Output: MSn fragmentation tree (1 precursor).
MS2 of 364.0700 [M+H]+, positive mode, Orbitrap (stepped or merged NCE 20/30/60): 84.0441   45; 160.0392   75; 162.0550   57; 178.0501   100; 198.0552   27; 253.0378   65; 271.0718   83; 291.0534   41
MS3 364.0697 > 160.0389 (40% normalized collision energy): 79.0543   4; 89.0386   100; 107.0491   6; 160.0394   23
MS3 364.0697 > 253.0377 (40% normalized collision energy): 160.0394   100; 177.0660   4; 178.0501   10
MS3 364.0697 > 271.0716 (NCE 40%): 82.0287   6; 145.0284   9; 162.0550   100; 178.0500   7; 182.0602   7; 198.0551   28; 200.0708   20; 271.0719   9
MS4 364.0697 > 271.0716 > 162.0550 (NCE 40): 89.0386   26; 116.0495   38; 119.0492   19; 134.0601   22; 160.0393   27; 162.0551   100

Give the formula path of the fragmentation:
C16H15ClN3O5+ -(C7H9ClN2O3)-> C9H6NO2+
C16H15ClN3O5+ -(C5H5NO2)-> C11H10ClN2O3+
C16H15ClN3O5+ -(C2H4ClNO)-> C14H11N2O4+ -(C5H3NO2)-> C9H8NO2+
Elemental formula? C16H14ClN3O5. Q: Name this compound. TNF-alpha-IN-1. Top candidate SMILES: O=C(CCl)NCc1cccc2c1C(=O)N(C1CCC(=O)NC1=O)C2=O.
